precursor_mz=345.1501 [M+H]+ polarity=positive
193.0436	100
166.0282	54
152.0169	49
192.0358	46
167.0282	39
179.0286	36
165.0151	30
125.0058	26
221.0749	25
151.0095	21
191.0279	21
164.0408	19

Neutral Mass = 344.1419
Candidate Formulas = C16H20N6OS (+2.6 ppm), C14H30Cl2N2OS (-8.0 ppm), C18H29ClS2 (+8.4 ppm); 68 CHNOPSFCl formulas within 10 ppm
Formula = C16H20N6OS
Smiles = CCOc1ccc2nc(N3CCN(Cc4nc[nH]n4)CC3)sc2c1
Instrument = Bruker timsTOF Pro 2
Collision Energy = 60 eV
Ccs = 187.6
